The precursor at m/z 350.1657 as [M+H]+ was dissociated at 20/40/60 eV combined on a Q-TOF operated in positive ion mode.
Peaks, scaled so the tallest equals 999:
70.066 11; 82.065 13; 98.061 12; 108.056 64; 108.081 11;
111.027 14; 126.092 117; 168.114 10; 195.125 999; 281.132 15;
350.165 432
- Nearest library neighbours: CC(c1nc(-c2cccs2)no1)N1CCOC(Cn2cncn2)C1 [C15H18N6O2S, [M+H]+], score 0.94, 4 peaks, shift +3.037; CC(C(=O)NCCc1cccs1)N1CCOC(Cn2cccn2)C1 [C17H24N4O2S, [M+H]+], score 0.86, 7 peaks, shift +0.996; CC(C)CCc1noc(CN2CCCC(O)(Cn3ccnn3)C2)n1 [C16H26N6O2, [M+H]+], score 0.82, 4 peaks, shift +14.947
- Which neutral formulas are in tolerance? C16H23N5O2S (+3.4 ppm), C13H21F2N5O4 (+6.5 ppm), C15H27NO6S (+7.2 ppm), C9H26ClFN7O2P (+7.5 ppm), C12H27Cl2F2N5 (-7.8 ppm); 50 CHNOPSFCl formulas within 10 ppm
- State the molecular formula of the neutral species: C16H23N5O2S
- Which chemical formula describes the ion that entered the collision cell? C16H24N5O2S+
- Major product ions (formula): 195.125 C9H15N4O+, 126.092 C7H12NO+, 108.056 C5H6N3+
- Please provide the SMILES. C(C1CN(C(C)C(=O)NCCc2cccs2)CCO1)n1cncn1
